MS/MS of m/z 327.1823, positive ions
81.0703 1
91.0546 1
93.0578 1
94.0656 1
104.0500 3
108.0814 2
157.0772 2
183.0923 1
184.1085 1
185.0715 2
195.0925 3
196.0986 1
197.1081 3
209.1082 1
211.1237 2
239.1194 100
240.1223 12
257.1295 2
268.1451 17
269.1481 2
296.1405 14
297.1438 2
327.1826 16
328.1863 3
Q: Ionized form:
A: [M+H]+
Q: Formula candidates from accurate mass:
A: C18H22N4O2 (+2.3 ppm), C14H30O6S (-3.9 ppm), C10H26N6O4S (+4.3 ppm), C15H32ClO3P (-8.4 ppm); 33 CHNOPSFCl formulas within 10 ppm
Q: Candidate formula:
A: C18H22N4O2
Q: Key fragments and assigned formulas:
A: 296.1405 C17H18N3O2+; 268.1451 C16H18N3O+; 239.1194 C15H15N2O+; 195.0925 C13H11N2+
Q: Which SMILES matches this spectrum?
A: CNC(=O)CNC(=O)c1nc(-c2ccccc2)n2c1CCCCC2
Q: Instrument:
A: Bruker timsTOF Pro 2
Q: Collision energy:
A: 20/40/60 eV combined
Q: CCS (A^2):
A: 182.4
